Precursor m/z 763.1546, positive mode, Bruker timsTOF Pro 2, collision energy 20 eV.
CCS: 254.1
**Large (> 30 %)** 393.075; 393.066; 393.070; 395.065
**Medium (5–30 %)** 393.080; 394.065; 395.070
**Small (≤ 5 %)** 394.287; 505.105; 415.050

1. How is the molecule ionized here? [2M+Na]+
2. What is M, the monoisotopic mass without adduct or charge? 370.0821
3. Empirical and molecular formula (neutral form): C16H19FN2O3S2
4. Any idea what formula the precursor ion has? C32H38F2N4NaO6S4+
